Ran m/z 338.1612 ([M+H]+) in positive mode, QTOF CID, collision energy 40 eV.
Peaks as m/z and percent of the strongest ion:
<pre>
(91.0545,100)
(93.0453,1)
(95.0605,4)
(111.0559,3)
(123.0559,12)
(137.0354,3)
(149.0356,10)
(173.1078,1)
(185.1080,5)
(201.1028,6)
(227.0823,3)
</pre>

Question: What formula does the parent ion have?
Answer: C18H20N5O2+
Question: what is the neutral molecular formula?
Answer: C18H19N5O2
Question: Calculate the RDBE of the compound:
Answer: 12
Question: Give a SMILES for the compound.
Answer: Cn1nccc1CNC(=O)Nc1ccnc(OCc2ccccc2)c1
